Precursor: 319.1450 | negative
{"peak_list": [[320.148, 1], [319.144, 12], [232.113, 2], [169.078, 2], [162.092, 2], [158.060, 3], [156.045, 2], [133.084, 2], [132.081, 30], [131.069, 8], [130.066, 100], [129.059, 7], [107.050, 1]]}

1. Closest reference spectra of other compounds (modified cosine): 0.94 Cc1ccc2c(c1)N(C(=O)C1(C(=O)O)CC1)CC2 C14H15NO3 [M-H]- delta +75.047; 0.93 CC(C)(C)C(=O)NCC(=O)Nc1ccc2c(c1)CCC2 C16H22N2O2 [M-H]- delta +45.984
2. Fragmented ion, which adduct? [M-H]-
3. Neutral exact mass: 320.1525
4. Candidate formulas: C20H20N2O2 (-0.6 ppm), C13H25F4O2P (-1.7 ppm), C14H25ClF4O (-2.3 ppm), C18H25O3P (-5.8 ppm), C16H26ClFO3 (-9.9 ppm); 35 CHNOPSFCl formulas within 10 ppm
5. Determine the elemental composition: C20H20N2O2
6. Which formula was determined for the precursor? C20H19N2O2-
7. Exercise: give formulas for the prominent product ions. 132.081 C9H10N-; 130.066 C9H8N-; 129.059 C9H7N-
8. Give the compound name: 2-methyl-3-(2-phenylmorpholine-4-carbonyl)-1H-indole
9. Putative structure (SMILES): Cc1[nH]c2ccccc2c1C(=O)N1CCOC(c2ccccc2)C1
10. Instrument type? Bruker timsTOF Pro 2
11. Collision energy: 40 eV
12. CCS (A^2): 189.1
